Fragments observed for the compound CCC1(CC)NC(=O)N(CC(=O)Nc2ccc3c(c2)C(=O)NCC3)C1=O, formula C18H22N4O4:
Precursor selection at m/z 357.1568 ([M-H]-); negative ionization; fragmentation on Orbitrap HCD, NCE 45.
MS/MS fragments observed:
mz,intensity
41.998,811
125.035,448
155.082,651
161.071,575
169.098,353
218.093,999
244.072,461
313.094,762
